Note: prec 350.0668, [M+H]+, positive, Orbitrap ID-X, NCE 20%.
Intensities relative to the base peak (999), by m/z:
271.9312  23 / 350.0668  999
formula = C17H11ClF3N3
precursor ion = C17H12ClF3N3+
